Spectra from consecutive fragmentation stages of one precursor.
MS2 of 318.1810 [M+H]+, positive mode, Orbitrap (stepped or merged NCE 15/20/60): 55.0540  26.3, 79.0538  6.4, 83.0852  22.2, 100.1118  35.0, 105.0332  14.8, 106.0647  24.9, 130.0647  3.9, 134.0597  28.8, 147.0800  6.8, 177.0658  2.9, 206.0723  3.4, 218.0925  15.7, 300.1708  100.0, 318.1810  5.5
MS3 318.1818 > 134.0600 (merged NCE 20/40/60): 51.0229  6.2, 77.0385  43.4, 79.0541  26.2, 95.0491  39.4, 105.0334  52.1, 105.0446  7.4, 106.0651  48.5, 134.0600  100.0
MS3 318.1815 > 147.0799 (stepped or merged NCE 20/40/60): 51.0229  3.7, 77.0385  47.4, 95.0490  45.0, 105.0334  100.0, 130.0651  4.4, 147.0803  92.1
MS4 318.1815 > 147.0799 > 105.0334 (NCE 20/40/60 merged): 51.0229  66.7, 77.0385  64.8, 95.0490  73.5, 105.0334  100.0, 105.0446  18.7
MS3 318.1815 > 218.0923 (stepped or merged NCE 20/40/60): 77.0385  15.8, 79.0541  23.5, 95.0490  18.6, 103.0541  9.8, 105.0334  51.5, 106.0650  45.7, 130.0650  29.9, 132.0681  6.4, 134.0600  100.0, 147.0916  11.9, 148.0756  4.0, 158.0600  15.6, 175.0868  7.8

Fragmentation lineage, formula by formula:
C17H24N3O3+ -(C6H12O)-> C11H12N3O2+
Top-ranked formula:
C17H23N3O3
Structure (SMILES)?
Cc1noc(-c2ccccc2)c1NC(=O)NC(C)(C)C(C)(C)O
